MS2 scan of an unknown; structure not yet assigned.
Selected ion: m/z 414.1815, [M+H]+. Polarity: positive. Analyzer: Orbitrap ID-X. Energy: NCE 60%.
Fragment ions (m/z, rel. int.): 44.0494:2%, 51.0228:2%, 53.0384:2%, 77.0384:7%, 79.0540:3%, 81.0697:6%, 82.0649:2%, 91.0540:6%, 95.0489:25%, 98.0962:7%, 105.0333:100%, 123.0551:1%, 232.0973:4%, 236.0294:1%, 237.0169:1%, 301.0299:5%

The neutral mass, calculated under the [M+H]+ assumption, is 414.1815 - 1.0073 = 413.1742 Da.
The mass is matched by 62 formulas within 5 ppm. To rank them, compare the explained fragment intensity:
C18H23N9OS -1.0 ppm, 97%
C25H23N3O3 +0.7 ppm, 96%
C12H22F3N9O4 -1.1 ppm, 96%
C15H21F2N9O3 +1.6 ppm, 96%
C22H24FN3O4 -2.1 ppm, 96%
Tie-break: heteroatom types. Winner C25H23N3O3 (+0.7 ppm, RDBE 16); runner-up C18H23N9OS needs more element kinds.
Product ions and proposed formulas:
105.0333 C7H5O+, loss of C18H19N3O2; benzoyl
91.0540 C7H7+, loss of C18H17N3O3; benzyl/tropylium
77.0384 C6H5+, loss of C19H19N3O3; phenyl
Fragment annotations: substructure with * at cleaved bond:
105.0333 *C(=O)c1ccccc1
91.0540 *Cc1ccccc1
Which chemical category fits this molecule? Organoheterocyclic compounds > Benzimidazoles
Candidate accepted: COC(=O)c1ccc2c(c1)nc(NC(=O)c1ccccc1)n2CCCc1ccccc1, C25H23N3O3.
